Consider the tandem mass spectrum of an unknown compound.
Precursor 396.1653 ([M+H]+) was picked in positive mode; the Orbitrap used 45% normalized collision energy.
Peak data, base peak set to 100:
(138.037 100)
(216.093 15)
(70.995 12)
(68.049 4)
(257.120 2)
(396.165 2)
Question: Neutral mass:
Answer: 395.1580
Question: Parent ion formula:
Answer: C21H23FN5S+
Question: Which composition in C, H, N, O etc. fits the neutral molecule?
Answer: C21H22FN5S
Question: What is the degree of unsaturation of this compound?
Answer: 13
Question: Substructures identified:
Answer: tertiary amine, benzene ring, piperazine, thiazole, pyrimidine, aryl fluoride
Question: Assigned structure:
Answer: Fc1c(-c2ccccc2)ncnc1N1CCN(Cc2csc(C3CC3)n2)CC1
